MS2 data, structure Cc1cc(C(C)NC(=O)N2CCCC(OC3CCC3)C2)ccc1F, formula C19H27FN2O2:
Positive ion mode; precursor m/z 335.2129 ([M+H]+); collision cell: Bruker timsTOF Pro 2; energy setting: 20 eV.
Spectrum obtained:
# Ion m/z,height,Annotation
335.214,37,C19H28FN2O2+
281.167,24,C15H22FN2O2+
263.157,4,C15H20FN2O+
199.145,100,C10H19N2O2+
182.118,41,C10H16NO2+
156.139,77,C9H18NO+
145.098,31,C6H13N2O2+
138.128,29,C9H16N+
137.077,44,C9H10F+
128.071,5,C6H10NO2+
127.087,10,C6H11N2O+
102.092,3,C5H12NO+
84.082,41,C5H10N+
